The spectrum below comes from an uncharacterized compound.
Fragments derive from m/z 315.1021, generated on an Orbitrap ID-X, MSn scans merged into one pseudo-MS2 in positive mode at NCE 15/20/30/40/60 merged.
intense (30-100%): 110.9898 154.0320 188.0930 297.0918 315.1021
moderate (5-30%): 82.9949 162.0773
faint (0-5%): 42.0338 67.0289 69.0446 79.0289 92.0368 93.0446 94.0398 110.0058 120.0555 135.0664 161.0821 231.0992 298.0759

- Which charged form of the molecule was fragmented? [M+H]+
- Suggest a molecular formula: C14H14N6OS
- What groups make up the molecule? amide, thiophene, pyrazole
- Which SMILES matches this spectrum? s1cccc1C(=O)NCCNc1ccc(-n2cccn2)nn1
